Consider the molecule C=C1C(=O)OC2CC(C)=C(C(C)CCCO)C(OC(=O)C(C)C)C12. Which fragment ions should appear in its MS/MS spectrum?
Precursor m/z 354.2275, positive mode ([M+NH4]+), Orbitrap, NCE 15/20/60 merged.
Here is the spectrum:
69.070   10 C5H9+; 105.070   12 C8H9+; 117.070   15 C9H9+; 128.062   18 C10H8+; 129.070   37 C10H9+
131.086   9 C10H11+; 143.086   37 C11H11+; 157.101   10 C12H13+; 175.076   25 C11H11O2+; 185.133   94 C14H17+
189.091   9 C12H13O2+; 195.117   14 C15H15+; 203.143   22 C14H19O+; 213.128   36 C15H17O+; 231.139   100 C15H19O2+
249.149   48 C15H21O3+
